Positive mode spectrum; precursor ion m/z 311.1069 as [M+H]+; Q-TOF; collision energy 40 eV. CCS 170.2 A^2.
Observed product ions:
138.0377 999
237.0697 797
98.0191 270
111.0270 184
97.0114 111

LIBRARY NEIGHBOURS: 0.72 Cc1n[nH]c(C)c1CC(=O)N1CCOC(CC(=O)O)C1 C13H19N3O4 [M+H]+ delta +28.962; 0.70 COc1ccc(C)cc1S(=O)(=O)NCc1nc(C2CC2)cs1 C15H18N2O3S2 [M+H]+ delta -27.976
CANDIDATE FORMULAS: C14H15F5O2 (+1.3 ppm), C14H18N2O4S (+2.9 ppm), C13H21Cl2FN2O (-6.0 ppm), C14H21ClF2OS (+8.6 ppm), C20H13F3 (+8.7 ppm); 55 CHNOPSFCl formulas within 10 ppm
FORMULA: C14H18N2O4S
FRAGMENTS: 237.0697 C11H13N2O2S+; 138.0377 C7H8NS+; 111.0270 C6H7S+
RDBE: 7
SMILES: CCOC(=O)C(C)(C)c1csc(CN2C(=O)CCC2=O)n1
